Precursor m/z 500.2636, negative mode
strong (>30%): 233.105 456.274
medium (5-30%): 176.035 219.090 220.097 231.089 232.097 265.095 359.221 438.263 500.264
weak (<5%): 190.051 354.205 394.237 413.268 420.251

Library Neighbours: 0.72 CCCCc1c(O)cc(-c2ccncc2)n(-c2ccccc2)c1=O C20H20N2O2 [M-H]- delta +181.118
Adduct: [M-H]-
Formula: C28H39NO7
Fragments: 456.274 C27H38NO5-; 438.263 C27H36NO4-; 231.089 C13H13NO3-; 220.097 C12H14NO3-; 219.090 C12H13NO3-
Class: Amino acids, peptides, and analogues
Np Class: Terpenoids / Pseudoalkaloids
Smiles: CC(C)C(C(=O)O)N1Cc2c(cc(O)c3c2OC2(C3)C(C)CCC3C(C)(C)C(O)C(O)CC32C)C1=O
Instrument: Orbitrap ID-X
Collision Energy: NCE 45
